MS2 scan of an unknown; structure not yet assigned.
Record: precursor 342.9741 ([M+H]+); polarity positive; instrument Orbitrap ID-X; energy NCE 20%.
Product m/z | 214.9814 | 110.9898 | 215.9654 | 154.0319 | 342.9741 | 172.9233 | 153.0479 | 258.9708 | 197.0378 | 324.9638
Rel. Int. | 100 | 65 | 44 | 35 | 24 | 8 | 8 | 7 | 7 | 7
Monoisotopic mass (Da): 341.9674. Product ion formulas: 258.9708 C8H8BrN2O3+; 215.9654 C7H7BrNO2+; 214.9814 C7H8BrN2O+; 197.0378 C8H9N2O2S+; 172.9233 C5H2BrO2+; 154.0319 C7H8NOS+; 153.0479 C7H9N2S+; 110.9898 C5H3OS+. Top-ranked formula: C12H11BrN2O3S. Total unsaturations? 8. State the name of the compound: 5-bromo-N-{2-[(2-thienylcarbonyl)amino]ethyl}-2-furamide. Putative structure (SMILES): O=C(NCCNC(=O)c1cccs1)c1ccc(Br)o1.
